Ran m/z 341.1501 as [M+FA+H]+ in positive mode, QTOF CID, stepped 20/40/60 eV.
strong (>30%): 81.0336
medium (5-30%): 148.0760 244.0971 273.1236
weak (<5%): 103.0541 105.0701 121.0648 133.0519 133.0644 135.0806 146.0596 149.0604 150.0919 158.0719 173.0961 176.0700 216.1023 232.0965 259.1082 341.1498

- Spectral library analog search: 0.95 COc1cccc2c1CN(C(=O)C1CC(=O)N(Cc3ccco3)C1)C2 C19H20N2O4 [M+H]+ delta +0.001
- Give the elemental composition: C15H19FN2O3
- Annotate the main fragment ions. 273.1236 C15H17N2O3+, 244.0971 C14H14NO3+, 81.0336 C5H5O+
- Structure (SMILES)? COCc1cccc(CC(=O)N2CC(F)CC2C(N)=O)c1
